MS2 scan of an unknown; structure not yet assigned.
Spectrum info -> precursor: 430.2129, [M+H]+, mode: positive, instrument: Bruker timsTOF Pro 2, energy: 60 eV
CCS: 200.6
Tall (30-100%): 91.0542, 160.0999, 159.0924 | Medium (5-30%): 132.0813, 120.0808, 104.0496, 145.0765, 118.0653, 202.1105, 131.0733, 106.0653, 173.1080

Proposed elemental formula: C26H27N3O3
Functional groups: amide; aniline nitrogen; benzene ring; piperazine
Give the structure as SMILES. O=C(NCc1ccccc1)c1cccc(OCC(=O)N2CCN(c3ccccc3)CC2)c1
